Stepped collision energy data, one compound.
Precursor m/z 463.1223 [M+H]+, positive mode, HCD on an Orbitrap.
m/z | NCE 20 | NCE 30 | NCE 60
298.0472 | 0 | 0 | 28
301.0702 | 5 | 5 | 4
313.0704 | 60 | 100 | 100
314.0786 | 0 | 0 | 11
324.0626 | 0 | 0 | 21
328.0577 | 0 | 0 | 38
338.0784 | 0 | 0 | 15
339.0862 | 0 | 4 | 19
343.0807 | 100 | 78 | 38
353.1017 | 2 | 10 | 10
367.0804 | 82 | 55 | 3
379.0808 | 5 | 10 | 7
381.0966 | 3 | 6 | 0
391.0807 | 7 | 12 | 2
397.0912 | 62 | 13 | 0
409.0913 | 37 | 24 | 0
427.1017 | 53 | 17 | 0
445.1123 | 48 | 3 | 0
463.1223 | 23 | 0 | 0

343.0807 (C18H15O7+) rules the low-energy spectrum, and 313.0704 (C17H13O6+) rules the high-energy one.
Which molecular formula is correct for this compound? C22H22O11
Natural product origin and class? Shikimates and Phenylpropanoids; Flavonoids; Flavones
Connectivity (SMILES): COc1cc(-c2cc(=O)c3c(O)c(C4OC(CO)C(O)C(O)C4O)c(O)cc3o2)ccc1O
Known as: Isoscoparin
